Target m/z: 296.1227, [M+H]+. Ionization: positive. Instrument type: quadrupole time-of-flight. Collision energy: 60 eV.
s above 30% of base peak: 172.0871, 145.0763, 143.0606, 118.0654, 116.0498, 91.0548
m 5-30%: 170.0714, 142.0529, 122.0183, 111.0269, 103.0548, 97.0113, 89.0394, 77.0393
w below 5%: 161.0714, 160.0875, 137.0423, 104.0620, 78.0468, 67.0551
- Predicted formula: C17H17N3S
- Structure, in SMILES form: CC1c2ccsc2CCN1c1nc2c(cc1C#N)CCC2
